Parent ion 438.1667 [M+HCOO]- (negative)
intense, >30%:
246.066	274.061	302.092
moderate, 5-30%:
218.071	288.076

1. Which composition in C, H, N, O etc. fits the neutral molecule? C22H23N3O4
2. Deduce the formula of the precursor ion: C23H24N3O6-
3. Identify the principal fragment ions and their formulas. 302.092 C18H12N3O2-; 274.061 C16H8N3O2-; 246.066 C15H8N3O-
4. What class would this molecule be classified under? Benzodiazines
5. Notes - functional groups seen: methoxy, aniline nitrogen, benzene ring, pyrimidine, alkyne
6. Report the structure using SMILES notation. C#Cc1cccc(Nc2ncnc3cc(OCCOC)c(OCCOC)cc23)c1
7. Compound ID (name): Erlotinib
8. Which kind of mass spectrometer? Orbitrap ID-X
9. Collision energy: NCE 60
